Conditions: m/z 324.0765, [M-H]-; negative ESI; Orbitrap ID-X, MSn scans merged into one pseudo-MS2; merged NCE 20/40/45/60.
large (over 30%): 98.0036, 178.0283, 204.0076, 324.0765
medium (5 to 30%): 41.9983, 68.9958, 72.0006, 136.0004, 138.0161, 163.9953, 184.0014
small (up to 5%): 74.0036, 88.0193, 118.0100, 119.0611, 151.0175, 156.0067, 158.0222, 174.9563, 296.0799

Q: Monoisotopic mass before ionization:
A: 325.0838
Q: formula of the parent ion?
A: C15H10F4N3O-
Q: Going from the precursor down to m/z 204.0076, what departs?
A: C7H8N2
Q: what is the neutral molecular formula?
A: C15H11F4N3O
Q: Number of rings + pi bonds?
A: 10
Q: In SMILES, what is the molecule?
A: O=C(Nc1ccc(F)c(C(F)(F)F)c1)c1cc(C2CC2)ncn1
